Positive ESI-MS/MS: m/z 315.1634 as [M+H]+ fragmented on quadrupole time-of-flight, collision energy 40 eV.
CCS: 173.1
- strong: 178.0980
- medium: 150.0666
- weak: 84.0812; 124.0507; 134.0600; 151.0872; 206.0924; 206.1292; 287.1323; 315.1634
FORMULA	C14H20F2N4O2
GROUPS	amide; piperidine; pyrimidine
SMILES	CCOc1cc(N2CCCCC2C(=O)NCC(F)F)ncn1
NAME	(2S)-N-(2,2-difluoroethyl)-1-(6-ethoxypyrimidin-4-yl)piperidine-2-carboxamide
